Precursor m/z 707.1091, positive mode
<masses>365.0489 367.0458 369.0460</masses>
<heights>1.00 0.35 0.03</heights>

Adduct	[2M+Na]+
Formula	C18H15ClN2OS
Fragments	365.0489 C18H15ClN2NaOS+
Instrument	Bruker timsTOF Pro 2
Collision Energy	20 eV
Ccs	249.9
